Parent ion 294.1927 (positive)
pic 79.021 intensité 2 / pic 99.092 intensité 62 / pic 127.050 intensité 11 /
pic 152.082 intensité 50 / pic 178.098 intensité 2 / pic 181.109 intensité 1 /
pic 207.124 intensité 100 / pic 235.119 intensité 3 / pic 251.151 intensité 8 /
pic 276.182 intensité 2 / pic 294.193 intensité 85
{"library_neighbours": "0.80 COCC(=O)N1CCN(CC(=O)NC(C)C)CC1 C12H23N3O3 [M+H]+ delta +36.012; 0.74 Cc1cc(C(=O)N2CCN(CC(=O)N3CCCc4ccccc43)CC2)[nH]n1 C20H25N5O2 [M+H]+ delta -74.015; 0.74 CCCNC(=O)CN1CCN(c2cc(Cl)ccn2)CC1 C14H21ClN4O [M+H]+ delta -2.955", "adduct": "[M+H]+", "neutral_mass": "293.1852", "formula": "C14H23N5O2", "fragments": "207.124 C10H15N4O+; 152.082 C7H10N3O+; 99.092 C5H11N2+", "smiles": "CC(C)NC(=O)CN1CCN(C(=O)c2cn(C)cn2)CC1", "instrument": "Orbitrap ID-X", "collision_energy": "NCE 20"}
